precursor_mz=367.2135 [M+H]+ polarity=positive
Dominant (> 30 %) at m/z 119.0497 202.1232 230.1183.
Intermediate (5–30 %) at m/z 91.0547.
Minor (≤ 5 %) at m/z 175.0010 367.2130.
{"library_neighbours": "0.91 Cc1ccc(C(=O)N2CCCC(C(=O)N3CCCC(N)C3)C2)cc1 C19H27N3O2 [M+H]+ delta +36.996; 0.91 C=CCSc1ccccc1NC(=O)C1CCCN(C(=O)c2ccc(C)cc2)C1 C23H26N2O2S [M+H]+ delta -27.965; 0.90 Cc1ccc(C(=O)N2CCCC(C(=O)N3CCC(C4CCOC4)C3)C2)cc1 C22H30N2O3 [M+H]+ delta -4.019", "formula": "C21H26N4O2", "fragments": "230.1183 C14H16NO2+, 202.1232 C13H16NO+, 119.0497 C8H7O+, 91.0547 C7H7+", "smiles": "Cc1cc(CNC(=O)C2CCCCN2C(=O)c2ccccc2C)nc(C)n1", "name": "N-[(2,6-dimethylpyrimidin-4-yl)methyl]-1-(2-methylbenzoyl)piperidine-2-carboxamide", "instrument": "Bruker timsTOF Pro 2", "collision_energy": "20/40/60 eV combined", "ccs": "186.6"}
